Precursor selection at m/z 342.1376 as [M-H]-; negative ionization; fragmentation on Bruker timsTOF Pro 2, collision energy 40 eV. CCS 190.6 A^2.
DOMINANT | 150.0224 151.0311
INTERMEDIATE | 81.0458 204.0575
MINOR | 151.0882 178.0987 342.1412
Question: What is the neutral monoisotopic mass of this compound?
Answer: 343.1445
Question: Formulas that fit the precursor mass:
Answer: C17H18FN5O2 (+1.2 ppm), C16H25NO5S (-1.4 ppm), C20H17N5O (+4.6 ppm), C10H23FN5O5P (+8.1 ppm); 48 CHNOPSFCl formulas within 10 ppm
Question: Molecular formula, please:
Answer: C17H18FN5O2
Question: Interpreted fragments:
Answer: 204.0575 C10H7FN3O-; 178.0987 C9H12N3O-; 151.0311 C7H4FN2O-; 81.0458 C4H5N2-
Question: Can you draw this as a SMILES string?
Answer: Cn1cc(C(=O)NC2CCN(c3nc4c(F)cccc4o3)CC2)cn1
